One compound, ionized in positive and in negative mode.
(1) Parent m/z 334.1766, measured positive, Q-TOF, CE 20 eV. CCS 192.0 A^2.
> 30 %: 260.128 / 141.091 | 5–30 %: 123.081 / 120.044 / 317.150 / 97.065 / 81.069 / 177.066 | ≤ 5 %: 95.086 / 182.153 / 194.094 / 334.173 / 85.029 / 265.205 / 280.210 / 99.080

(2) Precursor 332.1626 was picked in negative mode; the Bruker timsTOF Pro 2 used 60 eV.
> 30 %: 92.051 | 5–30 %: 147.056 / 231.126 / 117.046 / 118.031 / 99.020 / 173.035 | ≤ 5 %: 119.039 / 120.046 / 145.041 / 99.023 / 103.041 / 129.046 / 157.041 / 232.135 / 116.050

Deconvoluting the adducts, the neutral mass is 333.1693 from 334.1766 as [M+H]+, 333.1699 from 332.1626 as [M-H]-.
Formula: C17H23N3O4
Fragments: from the [M-H]- precursor, 231.126 C14H17NO2-; 147.056 C8H7N2O-; 118.031 C7H4NO-; 117.046 C7H5N2-; 92.051 C6H6N-
Name: N-{4-[(carbamoylmethyl)carbamoyl]phenyl}-3-(oxan-2-yl)propanamide
Smiles: NC(=O)CNC(=O)c1ccc(NC(=O)CCC2CCCCO2)cc1
